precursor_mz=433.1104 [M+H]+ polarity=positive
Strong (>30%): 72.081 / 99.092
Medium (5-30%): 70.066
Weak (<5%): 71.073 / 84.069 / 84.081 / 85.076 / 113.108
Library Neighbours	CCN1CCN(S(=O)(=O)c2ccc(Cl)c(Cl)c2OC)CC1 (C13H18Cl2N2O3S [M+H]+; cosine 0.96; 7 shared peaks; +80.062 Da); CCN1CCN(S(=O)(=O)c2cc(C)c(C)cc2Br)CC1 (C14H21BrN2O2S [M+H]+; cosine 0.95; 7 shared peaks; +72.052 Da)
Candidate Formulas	C20H21ClN4O3S (+1.9 ppm), C19H22F2O7S (-5.3 ppm), C18H14F2N6O5 (+8.7 ppm); 290 CHNOPSFCl formulas within 10 ppm
Formula	C20H21ClN4O3S
Fragments	99.092 C5H11N2+; 72.081 C4H10N+; 71.073 C4H9N+; 70.066 C4H8N+
Name	2-chloro-N-(3-cyanophenyl)-5-[(4-ethylpiperazin-1-yl)sulfonyl]benzamide
Smiles	CCN1CCN(S(=O)(=O)c2ccc(Cl)c(C(=O)Nc3cccc(C#N)c3)c2)CC1
Instrument	Bruker timsTOF Pro 2
Collision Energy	60 eV
Ccs	191.6
